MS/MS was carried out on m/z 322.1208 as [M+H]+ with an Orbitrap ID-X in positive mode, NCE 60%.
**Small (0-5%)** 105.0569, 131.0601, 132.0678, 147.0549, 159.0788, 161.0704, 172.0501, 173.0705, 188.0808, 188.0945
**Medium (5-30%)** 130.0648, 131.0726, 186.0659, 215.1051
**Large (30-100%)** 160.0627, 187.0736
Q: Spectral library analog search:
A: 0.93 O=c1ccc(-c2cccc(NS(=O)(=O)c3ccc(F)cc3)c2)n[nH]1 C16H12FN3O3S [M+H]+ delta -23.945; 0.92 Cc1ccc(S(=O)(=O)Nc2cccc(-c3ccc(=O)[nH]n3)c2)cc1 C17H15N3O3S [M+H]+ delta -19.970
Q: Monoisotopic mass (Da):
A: 321.1147
Q: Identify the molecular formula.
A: C15H19N3O3S
Q: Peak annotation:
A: 215.1051 C12H13N3O+, 187.0736 C10H9N3O+, 186.0659 C10H8N3O+
Q: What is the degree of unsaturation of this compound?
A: 8
Q: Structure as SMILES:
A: CCCS(=O)(=O)Nc1cccc(-c2ccc(OCC)nn2)c1
